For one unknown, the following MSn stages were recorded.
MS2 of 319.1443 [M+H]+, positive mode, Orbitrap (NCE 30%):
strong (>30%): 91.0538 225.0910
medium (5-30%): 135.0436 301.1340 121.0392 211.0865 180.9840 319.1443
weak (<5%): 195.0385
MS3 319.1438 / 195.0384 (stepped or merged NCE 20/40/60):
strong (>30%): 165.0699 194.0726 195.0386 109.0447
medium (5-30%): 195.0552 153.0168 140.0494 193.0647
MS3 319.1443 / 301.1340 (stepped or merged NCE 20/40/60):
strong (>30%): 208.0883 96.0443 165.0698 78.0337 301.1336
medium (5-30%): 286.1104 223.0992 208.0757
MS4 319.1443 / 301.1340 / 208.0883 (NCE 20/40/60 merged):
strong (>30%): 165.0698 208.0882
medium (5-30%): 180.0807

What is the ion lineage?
C20H19N2O2+, minus H2O gives C20H17N2O+
formula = C20H18N2O2
smiles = COc1cccc(C(=O)N(Cc2ccccc2)c2ccccn2)c1
name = N-benzyl-3-methoxy-N-(2-pyridinyl)benzamide
